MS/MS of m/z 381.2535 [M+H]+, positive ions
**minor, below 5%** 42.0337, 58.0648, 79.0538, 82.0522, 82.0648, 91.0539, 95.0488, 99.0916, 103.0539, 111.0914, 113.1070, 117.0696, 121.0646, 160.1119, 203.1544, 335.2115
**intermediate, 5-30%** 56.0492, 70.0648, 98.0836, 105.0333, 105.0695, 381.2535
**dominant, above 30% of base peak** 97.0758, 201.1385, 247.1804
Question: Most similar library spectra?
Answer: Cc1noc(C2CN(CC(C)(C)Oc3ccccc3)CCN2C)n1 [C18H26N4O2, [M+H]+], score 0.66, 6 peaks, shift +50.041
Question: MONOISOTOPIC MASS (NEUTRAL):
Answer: 380.2464
Question: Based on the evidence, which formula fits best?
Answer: C24H32N2O2
Question: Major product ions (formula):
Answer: 247.1804 C15H23N2O+, 201.1385 C13H17N2+, 105.0695 C8H9+, 105.0333 C7H5O+, 97.0758 C5H9N2+
Question: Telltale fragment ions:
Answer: 105.0333 = benzoyl, 91.0539 = benzyl/tropylium
Question: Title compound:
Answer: Eprazinone
Question: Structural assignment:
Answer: CCOC(CN1CCN(CC(C)C(=O)c2ccccc2)CC1)c1ccccc1
Question: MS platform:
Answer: Orbitrap ID-X
Question: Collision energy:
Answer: stepped or merged NCE 20/30/60
